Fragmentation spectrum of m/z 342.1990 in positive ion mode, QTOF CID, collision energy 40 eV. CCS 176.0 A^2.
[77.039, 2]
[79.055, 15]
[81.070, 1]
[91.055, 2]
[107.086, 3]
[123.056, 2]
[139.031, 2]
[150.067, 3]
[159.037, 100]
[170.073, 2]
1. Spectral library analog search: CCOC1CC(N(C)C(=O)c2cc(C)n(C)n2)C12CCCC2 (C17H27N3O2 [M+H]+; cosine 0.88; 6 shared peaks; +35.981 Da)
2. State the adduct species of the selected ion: [M+H]+
3. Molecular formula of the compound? C17H25F2N3O2
4. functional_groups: amide; pyrazole
5. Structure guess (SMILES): CCOC1CC(N(C)C(=O)c2cnn(C)c2C(F)F)C12CCCC2
